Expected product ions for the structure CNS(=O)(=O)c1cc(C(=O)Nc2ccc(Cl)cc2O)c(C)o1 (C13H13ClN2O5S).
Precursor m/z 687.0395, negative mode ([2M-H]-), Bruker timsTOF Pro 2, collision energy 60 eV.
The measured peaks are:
mzs = [93.9958, 116.0135, 142.0064, 151.9907, 167.9851, 174.0225, 250.0282]
intensities = [149, 21, 27, 999, 308, 68, 37]
annotation = ["CH4NO2S-", "C7H2NO-", "C6H5ClNO-", "C7H3ClNO-", "C7H3ClNO2-", "C6H8NO3S-", "C12H9ClNO3-"]
